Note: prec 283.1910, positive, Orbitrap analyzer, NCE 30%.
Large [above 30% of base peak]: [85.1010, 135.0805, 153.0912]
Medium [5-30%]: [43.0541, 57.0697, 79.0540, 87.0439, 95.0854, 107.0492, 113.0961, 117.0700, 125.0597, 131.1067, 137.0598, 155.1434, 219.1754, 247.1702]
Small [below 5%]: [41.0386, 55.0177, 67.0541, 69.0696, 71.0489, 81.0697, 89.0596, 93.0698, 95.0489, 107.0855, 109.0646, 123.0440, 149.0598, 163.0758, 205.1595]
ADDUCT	[M+H]+
NEUTRAL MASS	282.1831
FORMULA	C16H26O4
DIAGNOSTIC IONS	57.0697 = butyl cation
CLASS	Benzopyrans
NP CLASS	Polyketides; Meroterpenoids
SMILES	CCCCCCC(O)C1CCC2=C(O1)C(O)CCC2=O
NAME	Koninginin E
MAIN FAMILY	Hypocreaceae
